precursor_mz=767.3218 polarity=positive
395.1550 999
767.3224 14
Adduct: [2M+Na]+
Formula: C18H23F3N2O3
Instrument: Bruker timsTOF Pro 2
Collision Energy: stepped 20/40/60 eV
Ccs: 256.4
